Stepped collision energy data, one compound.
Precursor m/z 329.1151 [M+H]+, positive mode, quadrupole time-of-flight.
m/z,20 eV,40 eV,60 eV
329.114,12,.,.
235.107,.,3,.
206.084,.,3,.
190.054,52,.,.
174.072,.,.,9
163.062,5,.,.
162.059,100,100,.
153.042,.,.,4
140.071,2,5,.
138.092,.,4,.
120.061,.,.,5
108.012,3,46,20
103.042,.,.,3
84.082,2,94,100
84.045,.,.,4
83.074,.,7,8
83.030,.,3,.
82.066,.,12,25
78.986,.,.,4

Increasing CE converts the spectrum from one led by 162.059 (C6H12NO2S+) to one led by 84.082 (C5H10N+).
Formula	C12H19F3N2O3S
Smiles	CS(=O)(=O)N1CCC(C(=O)NC2(C(F)(F)F)CCC2)CC1
